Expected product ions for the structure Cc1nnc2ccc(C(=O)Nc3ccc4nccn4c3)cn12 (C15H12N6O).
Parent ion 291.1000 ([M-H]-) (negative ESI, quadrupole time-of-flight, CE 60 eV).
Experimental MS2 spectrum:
91.030	100
132.056	27	C7H6N3-
88.019	20
89.027	20
118.041	11	C6H4N3-
103.030	3	C6H3N2-
92.038	3
